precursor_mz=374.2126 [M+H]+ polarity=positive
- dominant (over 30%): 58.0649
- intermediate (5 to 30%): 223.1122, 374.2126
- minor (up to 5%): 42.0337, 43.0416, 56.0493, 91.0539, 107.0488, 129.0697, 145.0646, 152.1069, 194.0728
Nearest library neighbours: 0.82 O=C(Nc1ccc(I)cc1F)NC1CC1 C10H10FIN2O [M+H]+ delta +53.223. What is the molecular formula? C25H27NO2. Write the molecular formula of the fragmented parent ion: C25H28NO2+. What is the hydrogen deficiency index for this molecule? 13. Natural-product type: Shikimates and Phenylpropanoids > Flavonoids. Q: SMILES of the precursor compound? CCC(=C(c1ccc(O)cc1)c1ccc(OCCNC)cc1)c1ccccc1. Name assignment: Endoxifen. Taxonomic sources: Homo sapiens. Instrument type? Orbitrap ID-X. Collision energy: merged NCE 20/30/60.
